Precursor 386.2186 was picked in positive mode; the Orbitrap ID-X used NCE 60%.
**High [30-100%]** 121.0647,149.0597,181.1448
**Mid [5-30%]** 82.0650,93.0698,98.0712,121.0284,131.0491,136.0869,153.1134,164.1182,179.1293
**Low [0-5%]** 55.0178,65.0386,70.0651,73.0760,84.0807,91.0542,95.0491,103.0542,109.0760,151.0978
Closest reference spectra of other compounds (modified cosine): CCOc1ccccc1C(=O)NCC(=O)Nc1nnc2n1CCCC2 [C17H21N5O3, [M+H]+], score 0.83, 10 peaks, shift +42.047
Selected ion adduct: [M+H]+
Exact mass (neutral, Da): 385.2114
Empirical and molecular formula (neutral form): C20H27N5O3
Formula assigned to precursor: C20H28N5O3+
Fragment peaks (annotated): 181.1448 C9H17N4+; 149.0597 C9H9O2+; 121.0647 C8H9O+
Putative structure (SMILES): CCOc1ccccc1C(=O)NCC(=O)N1CCC(c2nncn2CC)CC1
